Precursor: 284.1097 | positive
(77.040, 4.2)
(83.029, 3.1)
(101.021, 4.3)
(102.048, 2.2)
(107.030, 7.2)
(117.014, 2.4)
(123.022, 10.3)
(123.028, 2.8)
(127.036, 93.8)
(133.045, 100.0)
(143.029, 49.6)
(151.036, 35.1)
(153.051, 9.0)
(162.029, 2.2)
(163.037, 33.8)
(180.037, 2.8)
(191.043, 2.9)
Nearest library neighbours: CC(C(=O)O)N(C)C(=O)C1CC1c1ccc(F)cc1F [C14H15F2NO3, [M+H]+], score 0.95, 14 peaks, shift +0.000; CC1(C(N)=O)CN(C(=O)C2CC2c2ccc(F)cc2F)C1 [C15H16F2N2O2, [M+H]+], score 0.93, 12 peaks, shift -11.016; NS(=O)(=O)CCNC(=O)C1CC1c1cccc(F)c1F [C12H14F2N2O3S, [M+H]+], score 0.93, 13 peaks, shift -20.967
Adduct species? [M+H]+
What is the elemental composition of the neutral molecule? C14H15F2NO3
Which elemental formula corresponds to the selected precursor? C14H16F2NO3+
Interpreted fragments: 163.037 C10H5F2+; 153.051 C9H7F2+; 151.036 C9H5F2+; 143.029 C10H4F+; 133.045 C9H6F+; 127.036 C7H5F2+; 107.030 C7H4F+
Which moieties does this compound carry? carboxylic acid; amide; benzene ring; aryl fluoride
What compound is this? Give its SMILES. CCN(CC(=O)O)C(=O)C1CC1c1ccc(F)c(F)c1
Instrument: Bruker timsTOF Pro 2
Collision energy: 60 eV
CCS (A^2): 164.6
